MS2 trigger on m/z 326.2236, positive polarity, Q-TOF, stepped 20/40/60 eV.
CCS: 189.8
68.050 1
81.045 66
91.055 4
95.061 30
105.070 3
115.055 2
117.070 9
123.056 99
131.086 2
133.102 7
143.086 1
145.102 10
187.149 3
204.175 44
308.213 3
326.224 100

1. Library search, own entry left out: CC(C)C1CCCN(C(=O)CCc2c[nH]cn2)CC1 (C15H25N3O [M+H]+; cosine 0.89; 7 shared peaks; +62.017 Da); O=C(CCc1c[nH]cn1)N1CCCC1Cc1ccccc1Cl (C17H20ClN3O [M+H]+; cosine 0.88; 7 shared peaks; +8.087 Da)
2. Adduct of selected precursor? [M+H]+
3. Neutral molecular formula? C20H27N3O
4. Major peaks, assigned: 204.175 C14H22N+; 123.056 C6H7N2O+; 81.045 C4H5N2+
5. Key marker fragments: 91.055 = benzyl/tropylium
6. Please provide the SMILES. CC(C)c1ccc(C2CCCCN2C(=O)CCc2c[nH]cn2)cc1
